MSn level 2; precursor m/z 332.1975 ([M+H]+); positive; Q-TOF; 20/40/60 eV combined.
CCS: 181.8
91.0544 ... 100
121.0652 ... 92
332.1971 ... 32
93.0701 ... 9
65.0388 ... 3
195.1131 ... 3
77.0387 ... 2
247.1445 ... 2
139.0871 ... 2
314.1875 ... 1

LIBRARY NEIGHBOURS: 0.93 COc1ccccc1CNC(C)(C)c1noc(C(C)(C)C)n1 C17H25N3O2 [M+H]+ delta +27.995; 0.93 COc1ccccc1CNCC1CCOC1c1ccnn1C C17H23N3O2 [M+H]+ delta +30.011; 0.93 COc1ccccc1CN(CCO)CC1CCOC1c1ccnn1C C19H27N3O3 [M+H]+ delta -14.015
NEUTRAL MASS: 331.1896
CANDIDATE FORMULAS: C18H25N3O3 (+1.9 ppm), C16H27F2N3S (+2.6 ppm), C15H26F5NO (-9.8 ppm); 23 CHNOPSFCl formulas within 10 ppm
FORMULA: C18H25N3O3
FRAGMENTS: 121.0652 C8H9O+; 93.0701 C7H9+; 91.0544 C7H7+; 65.0388 C5H5+
SMILES: COCCn1cc(C2OCCC2NCc2ccccc2OC)cn1
